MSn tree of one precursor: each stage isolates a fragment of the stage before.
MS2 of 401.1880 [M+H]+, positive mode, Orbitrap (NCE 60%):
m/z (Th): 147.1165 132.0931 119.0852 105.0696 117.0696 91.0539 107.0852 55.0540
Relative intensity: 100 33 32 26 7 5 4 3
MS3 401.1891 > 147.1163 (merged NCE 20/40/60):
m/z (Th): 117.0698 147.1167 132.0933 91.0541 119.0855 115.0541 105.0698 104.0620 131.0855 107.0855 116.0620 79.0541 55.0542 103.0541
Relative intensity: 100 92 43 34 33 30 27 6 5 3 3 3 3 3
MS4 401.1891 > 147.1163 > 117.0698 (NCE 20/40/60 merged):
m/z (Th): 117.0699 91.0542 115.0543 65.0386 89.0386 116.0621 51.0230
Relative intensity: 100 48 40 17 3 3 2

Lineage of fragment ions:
C22H29N2O3S+ -(C11H14N2O3S)-> C11H15+ -(C2H6)-> C9H9+
Molecular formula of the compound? C22H28N2O3S
Enter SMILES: CC(C)(C)c1ccc(CN(C(=O)Nc2ccccc2)C2CCS(=O)(=O)C2)cc1
